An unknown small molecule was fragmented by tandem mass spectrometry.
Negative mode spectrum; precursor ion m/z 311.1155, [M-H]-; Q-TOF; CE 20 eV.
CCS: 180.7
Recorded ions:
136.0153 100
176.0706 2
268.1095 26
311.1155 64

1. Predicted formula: C16H16N4O3
2. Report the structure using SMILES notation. Cc1ccc(C(=O)NCCn2cc(C#N)c(=O)[nH]c2=O)cc1C
